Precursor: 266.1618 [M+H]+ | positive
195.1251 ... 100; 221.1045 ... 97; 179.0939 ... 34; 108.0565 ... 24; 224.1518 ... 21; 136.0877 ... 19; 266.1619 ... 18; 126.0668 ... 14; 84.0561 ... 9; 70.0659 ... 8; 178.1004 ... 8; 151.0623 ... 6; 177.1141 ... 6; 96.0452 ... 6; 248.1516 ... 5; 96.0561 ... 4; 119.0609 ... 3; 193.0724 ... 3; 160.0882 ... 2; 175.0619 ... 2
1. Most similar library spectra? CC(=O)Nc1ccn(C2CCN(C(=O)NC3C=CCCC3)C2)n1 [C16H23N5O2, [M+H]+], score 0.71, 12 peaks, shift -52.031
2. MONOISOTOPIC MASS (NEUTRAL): 265.1539
3. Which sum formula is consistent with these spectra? C12H19N5O2
4. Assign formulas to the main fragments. 224.1518 C10H18N5O+, 221.1045 C10H13N4O2+, 195.1251 C9H15N4O+, 179.0939 C8H11N4O+, 136.0877 C7H10N3+, 126.0668 C5H8N3O+, 108.0565 C5H6N3+, 84.0561 C3H6N3+
5. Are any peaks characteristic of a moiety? 70.0659 = pyrrolinium (proline/pyrrolidine immonium)
6. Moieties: amide, urea, pyrrolidine, pyrazole
7. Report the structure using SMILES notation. c1cn(C2CCN(C(=O)NCC)C2)nc1NC(C)=O
8. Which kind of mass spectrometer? Bruker timsTOF Pro 2
9. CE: 20/40/60 eV combined
10. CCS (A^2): 155.8
